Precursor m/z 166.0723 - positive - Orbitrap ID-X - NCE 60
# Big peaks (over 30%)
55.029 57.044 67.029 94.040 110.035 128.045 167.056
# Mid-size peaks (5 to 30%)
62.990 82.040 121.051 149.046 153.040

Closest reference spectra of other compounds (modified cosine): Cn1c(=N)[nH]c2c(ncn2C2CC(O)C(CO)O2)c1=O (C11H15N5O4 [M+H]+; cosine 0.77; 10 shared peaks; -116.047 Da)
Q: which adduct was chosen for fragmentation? [M+H]+
Formulas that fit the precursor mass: C6H7N5O (-0.2 ppm), C6H15NS2 (+2.6 ppm)
Proposed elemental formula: C6H7N5O
Give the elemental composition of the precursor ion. C6H8N5O+
Q: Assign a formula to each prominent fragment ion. 149.046 C6H5N4O+
Compound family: Organoheterocyclic compounds / Imidazopyrimidines
Notes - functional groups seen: imidazole; pyrimidine
Structure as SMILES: CNc1nc(=O)c2[nH]cnc2[nH]1
Name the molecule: N2-Methyl-guanine
